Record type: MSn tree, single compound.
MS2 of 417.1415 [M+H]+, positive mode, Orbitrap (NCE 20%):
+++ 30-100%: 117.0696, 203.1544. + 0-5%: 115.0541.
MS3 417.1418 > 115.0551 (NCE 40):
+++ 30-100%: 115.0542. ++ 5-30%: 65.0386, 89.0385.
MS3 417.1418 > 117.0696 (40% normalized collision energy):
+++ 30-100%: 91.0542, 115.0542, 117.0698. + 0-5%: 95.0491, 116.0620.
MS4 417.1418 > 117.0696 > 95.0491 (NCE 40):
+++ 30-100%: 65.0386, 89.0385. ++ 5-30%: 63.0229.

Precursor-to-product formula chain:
C20H25N4O2S2+ -(C11H18N4O2S2)-> C9H7+
C20H25N4O2S2+ -(C11H16N4O2S2)-> C9H9+
1. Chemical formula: C20H24N4O2S2
2. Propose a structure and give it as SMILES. NS(=O)(=O)c1ccc(NC(=S)N2CCN(CC=Cc3ccccc3)CC2)cc1
